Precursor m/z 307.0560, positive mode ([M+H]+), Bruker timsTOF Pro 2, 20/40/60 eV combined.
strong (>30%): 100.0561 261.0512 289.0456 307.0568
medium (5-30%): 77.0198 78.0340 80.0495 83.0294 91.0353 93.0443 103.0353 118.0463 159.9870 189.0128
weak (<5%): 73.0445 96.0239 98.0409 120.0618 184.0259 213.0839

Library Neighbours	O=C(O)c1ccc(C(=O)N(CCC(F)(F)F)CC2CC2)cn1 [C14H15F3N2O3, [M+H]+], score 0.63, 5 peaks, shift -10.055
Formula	C11H12F2N2O4S
Precursor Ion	C11H13F2N2O4S+
Fragments	289.0456 C11H11F2N2O3S+; 261.0512 C10H11F2N2O2S+; 100.0561 C5H7FN+
Smiles	O=C(O)c1ccc(S(=O)(=O)NCCC2CC2(F)F)cn1
